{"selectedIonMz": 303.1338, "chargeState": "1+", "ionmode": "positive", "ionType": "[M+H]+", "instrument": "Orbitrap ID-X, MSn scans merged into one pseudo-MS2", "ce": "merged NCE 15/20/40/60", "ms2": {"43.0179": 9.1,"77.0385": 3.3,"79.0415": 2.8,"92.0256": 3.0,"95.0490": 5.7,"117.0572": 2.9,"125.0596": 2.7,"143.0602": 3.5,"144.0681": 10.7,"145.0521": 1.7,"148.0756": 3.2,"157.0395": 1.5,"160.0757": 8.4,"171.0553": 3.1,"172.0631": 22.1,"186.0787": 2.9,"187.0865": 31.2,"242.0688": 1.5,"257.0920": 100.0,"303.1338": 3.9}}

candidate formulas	C16H18N2O4 (-0.4 ppm), C9H24ClN4O3P (-3.1 ppm), C17H14N6 (-4.9 ppm); 19 CHNOPSFCl formulas within 5 ppm
formula	C16H18N2O4
groups	ester, ketone, methoxy, benzene ring, pyrazole
smiles	CCOC(=O)c1nn(-c2cccc(OC)c2)c(C)c1C(C)=O
